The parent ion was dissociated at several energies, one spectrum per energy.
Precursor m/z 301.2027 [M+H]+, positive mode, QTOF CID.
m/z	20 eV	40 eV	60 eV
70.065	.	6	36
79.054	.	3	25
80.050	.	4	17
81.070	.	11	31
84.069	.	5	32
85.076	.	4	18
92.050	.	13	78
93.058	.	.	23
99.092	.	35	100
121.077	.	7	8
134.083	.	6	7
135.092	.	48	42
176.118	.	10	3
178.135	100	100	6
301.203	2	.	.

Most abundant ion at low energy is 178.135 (C10H16N3+); at high energy it is 99.092 (C5H11N2+).
FRAGMENTS	178.135 C10H16N3+; 176.118 C10H14N3+; 135.092 C8H11N2+; 99.092 C5H11N2+; 93.058 C6H7N+; 92.050 C6H6N+; 85.076 C4H9N2+; 84.069 C4H8N2+
FORMULA	C17H24N4O
SMILES	O=C(NC1C=CCCC1)N1CCN(Cc2ccccn2)CC1
NAME	N-(cyclohex-2-en-1-yl)-4-[(pyridin-2-yl)methyl]piperazine-1-carboxamide
